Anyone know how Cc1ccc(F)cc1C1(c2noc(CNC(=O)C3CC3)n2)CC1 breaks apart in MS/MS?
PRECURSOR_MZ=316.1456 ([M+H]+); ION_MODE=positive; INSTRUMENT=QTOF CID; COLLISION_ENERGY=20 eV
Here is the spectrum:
69.0350:4 C4H5O+|98.0612:12 C5H8NO+|126.0559:13|149.0766:12 C10H10F+|164.0880:4|174.0718:2|191.0983:100 C11H12FN2+|231.0934:4 C13H12FN2O+|248.1200:6 C13H15FN3O+|298.1356:2 C17H17FN3O+|316.1468:14 C17H19FN3O2+
CCS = 169.9
